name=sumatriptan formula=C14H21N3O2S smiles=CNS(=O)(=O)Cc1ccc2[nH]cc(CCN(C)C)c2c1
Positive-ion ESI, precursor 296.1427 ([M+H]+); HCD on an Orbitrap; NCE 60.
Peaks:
mz:42.0337 int:2 C2H4N+ | mz:58.0649 int:100 C3H8N+ | mz:130.0651 int:2 C9H8N+
mz:156.0809 int:22 C11H10N+ | mz:157.0887 int:29 C11H11N+ | mz:158.0965 int:2 C11H12N+
